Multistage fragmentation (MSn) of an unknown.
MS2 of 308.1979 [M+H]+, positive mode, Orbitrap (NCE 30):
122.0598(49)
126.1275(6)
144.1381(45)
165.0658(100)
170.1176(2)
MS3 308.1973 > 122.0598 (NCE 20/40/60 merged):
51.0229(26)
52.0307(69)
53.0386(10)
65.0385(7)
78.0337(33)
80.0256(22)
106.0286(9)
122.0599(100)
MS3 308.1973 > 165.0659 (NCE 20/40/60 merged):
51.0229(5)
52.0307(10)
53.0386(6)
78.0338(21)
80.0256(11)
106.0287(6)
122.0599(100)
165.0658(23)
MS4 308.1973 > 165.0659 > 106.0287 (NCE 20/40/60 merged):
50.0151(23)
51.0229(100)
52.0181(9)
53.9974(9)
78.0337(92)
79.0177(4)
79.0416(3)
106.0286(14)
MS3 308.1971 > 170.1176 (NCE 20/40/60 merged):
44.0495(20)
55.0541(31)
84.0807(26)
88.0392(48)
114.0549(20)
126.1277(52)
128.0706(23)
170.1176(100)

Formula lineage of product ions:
C16H26N3O3+ -(C9H18N2O2)-> C7H8NO+
C16H26N3O3+ -(C8H17NO)-> C8H9N2O2+ -(C2H5NO)-> C6H4NO+
C16H26N3O3+ -(C7H10N2O)-> C9H16NO2+
{"formula": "C16H25N3O3", "smiles": "COc1ccc(CNC(=O)N2CCC(O)CC(C)(C)C2)nc1"}
